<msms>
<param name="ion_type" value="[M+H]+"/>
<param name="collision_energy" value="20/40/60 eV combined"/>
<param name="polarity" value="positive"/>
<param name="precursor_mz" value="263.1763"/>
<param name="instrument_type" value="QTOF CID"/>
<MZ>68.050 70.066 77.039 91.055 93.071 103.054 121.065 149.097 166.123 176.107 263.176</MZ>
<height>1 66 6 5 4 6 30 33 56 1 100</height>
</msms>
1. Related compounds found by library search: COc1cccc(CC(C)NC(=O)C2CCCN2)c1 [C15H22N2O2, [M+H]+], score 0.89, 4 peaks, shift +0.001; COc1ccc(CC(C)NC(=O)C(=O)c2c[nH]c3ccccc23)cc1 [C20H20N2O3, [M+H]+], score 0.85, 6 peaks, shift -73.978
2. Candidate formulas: C12H23FN2O3 (-0.9 ppm), C13H27O3P (-2.9 ppm), C15H22N2O2 (+3.4 ppm), C14H27ClO2 (-3.6 ppm), C10H23ClN6 (+6.7 ppm); 8 CHNOPSFCl formulas within 10 ppm
3. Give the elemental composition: C15H22N2O2
4. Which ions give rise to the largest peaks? 166.123 C10H16NO+; 149.097 C10H13O+; 70.066 C4H8N+
5. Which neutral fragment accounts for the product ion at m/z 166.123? C5H7NO
6. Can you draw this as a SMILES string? CCOc1cccc(CCNC(=O)C2CCCN2)c1
